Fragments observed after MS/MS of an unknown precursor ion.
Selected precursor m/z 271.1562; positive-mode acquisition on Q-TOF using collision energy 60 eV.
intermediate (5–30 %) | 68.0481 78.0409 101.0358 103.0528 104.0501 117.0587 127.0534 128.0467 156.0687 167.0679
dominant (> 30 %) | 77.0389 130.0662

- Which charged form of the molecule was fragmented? [M+H]+
- Determine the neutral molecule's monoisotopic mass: 270.1481
- Determine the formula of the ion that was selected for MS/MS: C15H19N4O+
- Exercise: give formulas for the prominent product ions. 156.0687 C10H8N2+; 77.0389 C6H5+; 68.0481 C4H6N+
- Assign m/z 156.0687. C10H8N2+
- Loss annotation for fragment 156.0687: C5H11N2O
- Diagnostic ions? 77.0389 = phenyl
- Determine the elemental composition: C15H18N4O
- Ring/double-bond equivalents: 9
- Structural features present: amide, secondary amine, benzene ring, pyrazole
- Annotated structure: Cc1nn(-c2ccccc2)cc1CNC1(C(N)=O)CC1
- Identified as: 1-{[(3-methyl-1-phenyl-1H-pyrazol-4-yl)methyl]amino}cyclopropane-1-carboxamide
